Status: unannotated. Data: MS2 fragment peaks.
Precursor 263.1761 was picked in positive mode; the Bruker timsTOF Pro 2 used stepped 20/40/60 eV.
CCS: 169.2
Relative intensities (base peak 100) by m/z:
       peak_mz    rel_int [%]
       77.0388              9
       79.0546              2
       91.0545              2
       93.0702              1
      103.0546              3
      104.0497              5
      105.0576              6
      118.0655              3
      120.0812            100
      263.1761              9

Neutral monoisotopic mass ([M+H]+): 263.1761 - 1.0073 = 262.1688 Da
Note: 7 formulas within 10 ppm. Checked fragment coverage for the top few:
C8H22N8S 0.0 ppm, 2%
C15H22N2O2 +2.7 ppm, 100%
C8H19FN8O +8.5 ppm, 7%
Since C15H22N2O2 explains more fragment intensity than any rival, it was chosen (+2.7 ppm, RDBE 6).
Formulas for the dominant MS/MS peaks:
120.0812 C8H10N+, loss of C7H13NO2
118.0655 C8H8N+, loss of C7H15NO2
105.0576 C7H7N+, loss of C8H16NO2
104.0497 C7H6N+, loss of C8H17NO2
77.0388 C6H5+, loss of C9H18N2O2; phenyl
Proposed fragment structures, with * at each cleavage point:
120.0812 *CN(C)c1ccccc1
118.0655 *CN(C)c1ccccc1
105.0576 *N(C)c1ccccc1
104.0497 *N(C)c1ccccc1
The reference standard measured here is N-(4-hydroxycyclohexyl)-2-[methyl(phenyl)amino]acetamide, C15H22N2O2, CN(CC(=O)NC1CCC(O)CC1)c1ccccc1.
